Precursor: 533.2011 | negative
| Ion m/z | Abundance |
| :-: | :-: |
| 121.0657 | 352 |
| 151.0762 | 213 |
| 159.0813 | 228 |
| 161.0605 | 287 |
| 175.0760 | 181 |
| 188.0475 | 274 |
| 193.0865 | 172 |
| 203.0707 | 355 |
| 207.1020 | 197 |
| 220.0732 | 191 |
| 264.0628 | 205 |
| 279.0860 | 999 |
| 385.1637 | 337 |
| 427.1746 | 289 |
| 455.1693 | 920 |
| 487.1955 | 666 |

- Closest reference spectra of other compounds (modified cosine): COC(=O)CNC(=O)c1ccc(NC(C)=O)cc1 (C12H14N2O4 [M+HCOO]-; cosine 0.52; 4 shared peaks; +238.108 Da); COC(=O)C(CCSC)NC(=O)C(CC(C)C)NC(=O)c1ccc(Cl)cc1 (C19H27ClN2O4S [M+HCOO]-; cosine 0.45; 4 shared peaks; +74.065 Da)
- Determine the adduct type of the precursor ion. [M+HCOO]-
- Candidate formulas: C24H35Cl2F5 (-1.4 ppm), C18H33ClF3N6O2P (-2.9 ppm), C31H25FN4O (+3.4 ppm), C26H32O9 (-3.6 ppm), C23H34F6S2 (+4.7 ppm); 138 CHNOPSFCl formulas within 5 ppm
- Identify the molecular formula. C26H32O9
- Write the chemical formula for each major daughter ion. 487.1955 C26H31O9-, 455.1693 C25H27O8-, 427.1746 C24H27O7-, 385.1637 C22H25O6-, 279.0860 C14H15O6-, 203.0707 C12H11O3-, 161.0605 C10H9O2-, 121.0657 C8H9O-
- Instrument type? Orbitrap ID-X, MSn scans merged into one pseudo-MS2
- Which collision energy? merged NCE 15/20/40/60
